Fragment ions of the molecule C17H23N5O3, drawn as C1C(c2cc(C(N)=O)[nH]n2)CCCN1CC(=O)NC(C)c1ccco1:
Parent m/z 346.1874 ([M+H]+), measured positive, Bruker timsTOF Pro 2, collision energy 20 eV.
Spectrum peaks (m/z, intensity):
95.050	52	C6H7O+
190.098	9	C10H12N3O+
207.125	37	C10H15N4O+
235.120	22	C11H15N4O2+
252.146	69	C11H18N5O2+
258.125	2	C14H16N3O2+
278.162	2	C13H20N5O2+
329.161	15	C17H21N4O3+
346.188	100	C17H24N5O3+
CCS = 190.9
